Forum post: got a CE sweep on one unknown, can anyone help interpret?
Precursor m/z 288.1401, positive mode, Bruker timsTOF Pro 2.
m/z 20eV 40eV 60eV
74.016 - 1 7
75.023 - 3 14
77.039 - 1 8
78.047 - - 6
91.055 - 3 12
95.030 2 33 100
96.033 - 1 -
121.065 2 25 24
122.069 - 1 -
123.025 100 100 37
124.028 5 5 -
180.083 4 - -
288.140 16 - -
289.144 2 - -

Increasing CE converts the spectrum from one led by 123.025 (C7H4FO+) to one led by 95.030 (C6H4F+).
Adduct: [M+H]+
Fragments: 123.025 C7H4FO+; 121.065 C8H9O+; 95.030 C6H4F+; 91.055 C7H7+; 75.023 C6H3+
Formula: C17H18FNO2
Smiles: COc1ccc(CCCNC(=O)c2ccc(F)cc2)cc1
Name: 4-fluoro-N-[3-(4-methoxyphenyl)propyl]benzamide
